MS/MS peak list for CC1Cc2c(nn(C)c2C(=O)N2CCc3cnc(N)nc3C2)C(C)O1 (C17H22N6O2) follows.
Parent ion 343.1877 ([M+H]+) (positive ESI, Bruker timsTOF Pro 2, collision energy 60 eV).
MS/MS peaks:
> 30 %	149.0773 92.0494 107.0605 134.0718 80.0494 132.0624 117.0447 133.0706
